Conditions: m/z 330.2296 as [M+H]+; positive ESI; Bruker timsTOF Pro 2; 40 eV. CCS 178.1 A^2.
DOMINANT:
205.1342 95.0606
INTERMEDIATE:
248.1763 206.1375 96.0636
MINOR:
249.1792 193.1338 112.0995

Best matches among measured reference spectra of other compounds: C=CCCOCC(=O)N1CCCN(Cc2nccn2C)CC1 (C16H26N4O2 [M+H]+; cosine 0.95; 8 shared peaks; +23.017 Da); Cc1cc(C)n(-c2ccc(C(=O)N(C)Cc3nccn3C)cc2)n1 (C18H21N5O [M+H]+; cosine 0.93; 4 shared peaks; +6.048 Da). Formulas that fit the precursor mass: C15H28FN5O2 (-1.2 ppm), C10H29ClFN9 (+1.4 ppm), C18H27N5O (+2.3 ppm), C13H27F4N5 (+6.3 ppm), C15H31N5OS (-7.9 ppm); 10 CHNOPSFCl formulas within 10 ppm. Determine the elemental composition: C18H27N5O. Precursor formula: C18H28N5O+. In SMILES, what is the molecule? Cn1ccnc1CN1CCCN(C(=O)C2(C#N)CCCCC2)CC1.
